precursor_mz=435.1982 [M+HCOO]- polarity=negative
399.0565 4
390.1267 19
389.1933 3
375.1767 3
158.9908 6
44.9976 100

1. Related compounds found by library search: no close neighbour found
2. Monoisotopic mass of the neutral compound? 390.2016
3. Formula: C18H26N6O4
4. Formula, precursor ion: C19H27N6O6-
5. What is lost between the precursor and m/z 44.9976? C18H26N6O4
6. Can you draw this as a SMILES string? CC(C)(C)OC(=O)N1CCCC(C(=O)NCc2nnc3ccc(OC)nn23)C1
7. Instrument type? Orbitrap ID-X
8. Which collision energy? NCE 20
